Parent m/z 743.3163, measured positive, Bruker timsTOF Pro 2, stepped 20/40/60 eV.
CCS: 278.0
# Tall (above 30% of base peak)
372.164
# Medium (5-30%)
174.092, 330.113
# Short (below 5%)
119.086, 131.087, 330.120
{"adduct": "[2M+H]+", "neutral_mass": "371.1555", "precursor_ion": "C42H51N2O6S2+", "fragments": "372.164 C21H26NO3S+, 174.092 C11H12NO+, 131.087 C10H11+, 119.086 C9H11+", "formula": "C21H25NO3S", "rdbe": "10", "groups": "amide; sulfone; benzene ring", "smiles": "CC1Cc2ccccc2CN1C(=O)Cc1ccc(S(=O)(=O)C(C)C)cc1"}
